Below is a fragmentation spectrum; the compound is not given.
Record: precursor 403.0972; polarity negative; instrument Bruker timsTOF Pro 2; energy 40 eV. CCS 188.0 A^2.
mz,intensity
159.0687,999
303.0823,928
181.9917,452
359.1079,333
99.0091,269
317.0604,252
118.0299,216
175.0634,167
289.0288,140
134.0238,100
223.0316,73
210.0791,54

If [M-H]- is correct, the neutral compound is 403.0972 + 1.0073 = 404.1045 Da.
205 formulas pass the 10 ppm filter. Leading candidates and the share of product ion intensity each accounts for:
C10H22FN6O6PS +0.4 ppm, 100%
C19H20N2O6S +0.7 ppm, 98%
C12H20N8O4S2 -1.0 ppm, 99%
C22H17ClN4O2 +1.2 ppm, 100%
C21H17N4O3P +1.6 ppm, 100%
Same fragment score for C19H20N2O6S and C22H17ClN4O2; reported formula C19H20N2O6S (error +0.7 ppm, RDBE 11).
Formulas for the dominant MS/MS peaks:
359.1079 C18H19N2O4S-, loss of carbon dioxide (CO2)
317.0604 C15H13N2O4S-, loss of C4H6O2
303.0823 C15H15N2O3S-, loss of C4H4O3
289.0288 C13H9N2O4S-, loss of C6H10O2
181.9917 C7H4NO3S-, loss of C12H15NO3
159.0687 C10H9NO-, loss of C9H10NO5S
118.0299 C7H4NO-, loss of C12H15NO5S
99.0091 C4H3O3-, loss of C15H16N2O3S
The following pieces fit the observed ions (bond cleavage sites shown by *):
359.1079 *C1CC(=O)N(c2ccc(S(=O)(=O)Nc3cccc(OCC)c3)cc2)C1
317.0604 *C(=O)N(*)c1ccc(S(=O)(=O)Nc2cccc(OCC)c2)cc1
303.0823 *CN(*)c1ccc(S(=O)(=O)Nc2cccc(OCC)c2)cc1
159.0687 *c1ccc(N2CC(*)CC2=O)cc1
Structure: CCOc1cccc(NS(=O)(=O)c2ccc(N3CC(C(=O)O)CC3=O)cc2)c1 (C19H20N2O6S).
